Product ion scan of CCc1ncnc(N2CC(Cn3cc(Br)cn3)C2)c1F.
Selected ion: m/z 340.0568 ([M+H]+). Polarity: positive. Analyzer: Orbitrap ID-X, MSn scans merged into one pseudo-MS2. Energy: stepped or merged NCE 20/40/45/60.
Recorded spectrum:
m/z	INTENSITY	Annotation
56.0494	8	C3H6N+
85.0321	21
99.0352	9	C4H4FN2+
112.0430	22	C5H5FN2+
119.0602	4	C7H7N2+
139.0539	28
142.0774	6	C6H9FN3+
154.0773	100	C7H9FN3+
158.9551	13	C4H4BrN2+
194.1088	32	C10H13FN3+
198.9865	25	C7H8BrN2+
340.0563	88	C13H16BrFN5+
